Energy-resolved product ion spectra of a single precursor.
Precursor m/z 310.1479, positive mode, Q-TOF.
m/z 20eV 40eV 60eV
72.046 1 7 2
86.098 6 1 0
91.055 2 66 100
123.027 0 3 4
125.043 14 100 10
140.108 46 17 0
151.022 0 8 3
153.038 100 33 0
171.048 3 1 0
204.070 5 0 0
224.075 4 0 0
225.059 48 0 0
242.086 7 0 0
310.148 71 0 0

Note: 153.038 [C8H9OS+] is the top peak at low CE, replaced by 91.055 [C7H7+] once the energy is high.
{"adduct": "[M+H]+", "formula": "C16H23NO3S", "smiles": "Cc1ccc(S(=O)(=O)CCC(=O)NC2CCCC2)c(C)c1"}
